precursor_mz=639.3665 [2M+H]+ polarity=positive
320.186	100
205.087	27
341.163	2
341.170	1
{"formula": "C18H25NO4", "precursor_ion": "C36H51N2O8+", "smiles": "CC1(C)CN(C(=O)c2ccc(OCC3CCCO3)cc2)CCO1", "instrument": "Bruker timsTOF Pro 2", "collision_energy": "40 eV", "ccs": "258.6"}
